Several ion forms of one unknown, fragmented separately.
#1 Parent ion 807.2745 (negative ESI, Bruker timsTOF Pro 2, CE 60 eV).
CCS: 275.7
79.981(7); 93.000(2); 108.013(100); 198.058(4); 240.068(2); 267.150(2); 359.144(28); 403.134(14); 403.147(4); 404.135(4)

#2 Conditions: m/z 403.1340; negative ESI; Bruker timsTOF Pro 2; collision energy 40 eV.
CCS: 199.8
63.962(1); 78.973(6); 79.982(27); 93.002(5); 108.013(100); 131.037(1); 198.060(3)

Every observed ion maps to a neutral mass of 404.1409 from 807.2745 as [2M-H]-, 404.1413 from 403.1340 as [M-H]-.
FORMULA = C20H24N2O5S
FRAGMENTS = from the [M-H]- precursor, 198.060 C9H12NO2S-; 108.013 C2H6NO2S-; 93.002 C2H5O2S-; 79.982 H2NO2S-; 78.973 HNO2S-
SMILES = CCS(=O)(=O)NCc1ccc(C(=O)N(CC(=O)O)Cc2ccc(C)cc2)cc1
